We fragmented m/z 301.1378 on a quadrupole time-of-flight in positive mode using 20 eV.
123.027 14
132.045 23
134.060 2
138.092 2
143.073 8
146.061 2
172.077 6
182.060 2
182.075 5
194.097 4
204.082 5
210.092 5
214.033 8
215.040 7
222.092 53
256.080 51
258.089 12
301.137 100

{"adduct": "[M+H]+", "neutral_mass": "300.1296", "formula": "C17H20N2OS", "smiles": "CN(C)Cc1cccc(NC(=O)c2sccc2C2CC2)c1"}
